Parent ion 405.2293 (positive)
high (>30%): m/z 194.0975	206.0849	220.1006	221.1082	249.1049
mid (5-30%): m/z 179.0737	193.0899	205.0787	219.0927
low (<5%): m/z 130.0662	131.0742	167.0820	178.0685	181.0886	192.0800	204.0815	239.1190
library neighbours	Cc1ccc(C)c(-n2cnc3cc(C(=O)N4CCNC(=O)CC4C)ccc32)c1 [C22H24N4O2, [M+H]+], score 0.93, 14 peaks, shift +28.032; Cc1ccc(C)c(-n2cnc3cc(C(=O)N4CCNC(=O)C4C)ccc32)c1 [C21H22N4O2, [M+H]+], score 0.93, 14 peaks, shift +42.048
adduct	[M+H]+
candidate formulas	C24H28N4O2 (+2.0 ppm), C17H33FN6S2 (+6.9 ppm), C16H29FN6O5 (+9.1 ppm); 78 CHNOPSFCl formulas within 10 ppm
formula	C24H28N4O2
smiles	Cc1ccc(C)c(-n2cnc3cc(C(=O)N4CCCC(CCC(N)=O)C4)ccc32)c1
instrument	Bruker timsTOF Pro 2
collision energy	60 eV
ccs	204.2
